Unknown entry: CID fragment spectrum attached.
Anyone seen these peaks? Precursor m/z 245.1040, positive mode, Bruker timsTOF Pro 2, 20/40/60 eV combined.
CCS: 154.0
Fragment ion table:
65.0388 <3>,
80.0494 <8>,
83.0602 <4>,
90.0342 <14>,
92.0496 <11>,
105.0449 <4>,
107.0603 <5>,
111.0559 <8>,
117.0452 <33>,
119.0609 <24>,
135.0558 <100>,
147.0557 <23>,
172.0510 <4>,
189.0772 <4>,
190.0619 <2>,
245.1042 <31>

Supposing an [M+H]+ ion, M works out to 245.1040 - 1.0073 = 244.0967 Da.
At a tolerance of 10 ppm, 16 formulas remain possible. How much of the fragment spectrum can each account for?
C9H13FN4O3 -1.8 ppm, 69%
C12H12N4O2 +2.9 ppm, 92%
C10H17N2O3P -3.9 ppm, 66%
C7H13ClN8 +6.4 ppm, 22%
Assigned: C12H12N4O2; ppm error +2.9; rings + double bonds 9.
Working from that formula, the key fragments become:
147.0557 C8H7N2O+, loss of C4H6N2O
135.0558 C7H7N2O+, loss of C5H6N2O
119.0609 C7H7N2+, loss of C5H6N2O2
117.0452 C7H5N2+, loss of C5H8N2O2
111.0559 C5H7N2O+, loss of C7H6N2O
107.0603 C6H7N2+, loss of C6H6N2O2
92.0496 C6H6N+, loss of C6H7N3O2
90.0342 C6H4N+, loss of C6H9N3O2
80.0494 C5H6N+, loss of C7H7N3O2
Explained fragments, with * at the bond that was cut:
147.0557 *Cn1ccc(C)c(C#N)c1=O
135.0558 *n1ccc(C)c(C#N)c1=O
111.0559 *Cc1noc(CC)n1
Verdict: 1-[(5-ethyl-1,2,4-oxadiazol-3-yl)methyl]-4-methyl-2-oxo-1,2-dihydropyridine-3-carbonitrile, formula C12H12N4O2, SMILES c1(=O)c(C#N)c(C)ccn1Cc1noc(CC)n1.
